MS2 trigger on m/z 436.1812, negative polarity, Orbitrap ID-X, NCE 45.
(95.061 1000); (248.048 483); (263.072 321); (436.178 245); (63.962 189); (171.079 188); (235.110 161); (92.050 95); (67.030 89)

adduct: [M-H]-
candidate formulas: C23H27N5O2S (-0.2 ppm), C24H33Cl2NO2 (-0.8 ppm), C12H29F2N7O6S (+3.8 ppm); 75 CHNOPSFCl formulas within 5 ppm
formula: C23H27N5O2S
precursor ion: C23H26N5O2S-
fragments: 67.030 C3H3N2-
smiles: CCCn1c(CCc2cccc(NS(=O)(=O)c3cnn(CC)c3)c2)nc2ccccc21
name: 1-ETHYL-N-{3-[2-(1-PROPYL-1H-1,3-BENZODIAZOL-2-YL)ETHYL]PHENYL}-1H-PYRAZOLE-4-SULFONAMIDE
